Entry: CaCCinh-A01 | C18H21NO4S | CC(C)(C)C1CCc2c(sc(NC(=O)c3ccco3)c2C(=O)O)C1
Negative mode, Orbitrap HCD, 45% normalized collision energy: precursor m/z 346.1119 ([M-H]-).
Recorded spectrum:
mz,Rel. Int.
41.0028,34
49.0079,46
67.0184,1000
111.0082,138
149.0300,49
150.0014,57
206.1001,77
207.1079,142
218.0271,104
234.0949,75
302.1207,704
